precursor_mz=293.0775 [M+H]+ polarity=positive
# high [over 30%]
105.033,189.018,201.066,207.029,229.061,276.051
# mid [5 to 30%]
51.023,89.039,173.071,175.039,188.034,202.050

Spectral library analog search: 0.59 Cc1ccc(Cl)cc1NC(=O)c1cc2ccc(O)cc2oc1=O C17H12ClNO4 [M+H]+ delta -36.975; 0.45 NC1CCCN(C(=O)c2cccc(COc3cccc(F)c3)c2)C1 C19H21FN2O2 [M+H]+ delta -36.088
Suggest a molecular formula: C13H12N2O6
Note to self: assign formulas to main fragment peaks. 276.051 C13H10NO6+, 229.061 C12H9N2O3+, 202.050 C11H8NO3+, 201.066 C11H9N2O2+, 189.018 C10H5O4+, 188.034 C10H6NO3+, 175.039 C10H7O3+
Name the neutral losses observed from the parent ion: H3N (ammonia) to 276.051
SMILES: NC(CNC(=O)c1cc2ccc(O)cc2oc1=O)C(=O)O
What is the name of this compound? HADA
Which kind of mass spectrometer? Orbitrap ID-X, MSn scans merged into one pseudo-MS2
CE: NCE 20/30/40/60 merged
